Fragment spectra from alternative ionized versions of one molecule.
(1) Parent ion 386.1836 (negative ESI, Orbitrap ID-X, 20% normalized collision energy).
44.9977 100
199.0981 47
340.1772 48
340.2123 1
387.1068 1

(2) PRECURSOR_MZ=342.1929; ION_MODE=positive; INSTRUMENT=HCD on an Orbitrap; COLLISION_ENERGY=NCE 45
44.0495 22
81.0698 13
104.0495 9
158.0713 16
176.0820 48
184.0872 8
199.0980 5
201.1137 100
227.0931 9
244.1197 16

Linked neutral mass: 341.1854 from 386.1836 as [M+HCOO]-, 341.1856 from 342.1929 as [M+H]+
{"formula": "C18H23N5O2", "fragments": "from the [M+HCOO]- precursor, 340.1772 C18H22N5O2-", "smiles": "O=C(NC1CCC(O)CC1)N1CCn2c(nnc2-c2ccccc2)C1", "name": "3-phenyl-N-[(1r,4r)-4-hydroxycyclohexyl]-5H,6H,7H,8H-[1,2,4]triazolo[4,3-a]pyrazine-7-carboxamide"}
